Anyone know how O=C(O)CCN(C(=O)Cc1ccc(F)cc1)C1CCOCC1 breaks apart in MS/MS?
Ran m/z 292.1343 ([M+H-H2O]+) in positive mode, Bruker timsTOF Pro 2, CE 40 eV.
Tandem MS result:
67.054; 3,
70.065; 43,
83.047; 4,
84.080; 3,
85.065; 6,
109.046; 100,
114.092; 46,
123.081; 3,
140.063; 3,
156.103; 4,
168.083; 2,
195.102; 3,
202.091; 3
